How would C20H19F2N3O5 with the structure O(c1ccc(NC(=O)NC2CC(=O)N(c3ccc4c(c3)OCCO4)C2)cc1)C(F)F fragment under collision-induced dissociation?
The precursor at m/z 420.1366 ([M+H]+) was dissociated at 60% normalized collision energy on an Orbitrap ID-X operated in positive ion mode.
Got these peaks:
small peaks: 136.052, 146.060 [C9H8NO+], 175.062 [C10H9NO2+], 177.042 [C9H7NO3+], 188.070 [C11H10NO2+], 190.050 [C10H8NO3+] | mid-size peaks: 134.060 [C8H8NO+], 150.055 [C8H8NO2+], 162.055 [C9H8NO2+], 176.070 [C10H10NO2+] | big peaks: 190.086 [C11H12NO2+], 218.081 [C12H12NO3+]
